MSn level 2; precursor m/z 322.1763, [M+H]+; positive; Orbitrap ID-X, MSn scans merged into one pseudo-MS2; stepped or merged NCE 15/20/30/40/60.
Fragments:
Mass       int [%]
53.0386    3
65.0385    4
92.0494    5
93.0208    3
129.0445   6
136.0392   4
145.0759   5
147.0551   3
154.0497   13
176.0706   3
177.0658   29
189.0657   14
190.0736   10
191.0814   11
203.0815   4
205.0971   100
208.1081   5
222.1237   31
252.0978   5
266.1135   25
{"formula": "C16H23N3O4", "smiles": "COC(=O)c1ccc(N2CCC(NC(=O)OC(C)(C)C)C2)nc1"}
